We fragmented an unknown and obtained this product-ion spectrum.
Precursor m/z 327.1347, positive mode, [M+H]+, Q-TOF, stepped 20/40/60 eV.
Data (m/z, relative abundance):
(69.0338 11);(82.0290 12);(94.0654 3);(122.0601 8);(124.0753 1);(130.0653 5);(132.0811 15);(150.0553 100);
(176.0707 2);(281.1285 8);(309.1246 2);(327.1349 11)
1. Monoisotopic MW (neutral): 326.1267
2. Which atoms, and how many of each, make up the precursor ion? C18H19N2O4+
3. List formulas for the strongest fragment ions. 150.0553 C8H8NO2+, 132.0811 C9H10N+, 82.0290 C4H4NO+
4. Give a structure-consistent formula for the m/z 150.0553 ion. C8H8NO2+
5. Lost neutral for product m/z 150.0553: C10H11NO2
6. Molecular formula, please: C18H18N2O4
7. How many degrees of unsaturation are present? 11
8. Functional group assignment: carboxylic acid, amide, benzene ring
9. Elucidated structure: Cc1noc(C2CC2)c1C(=O)N1Cc2ccccc2C(C(=O)O)C1
10. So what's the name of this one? 2-(5-cyclopropyl-3-methyl-1,2-oxazole-4-carbonyl)-1,2,3,4-tetrahydroisoquinoline-4-carboxylic acid
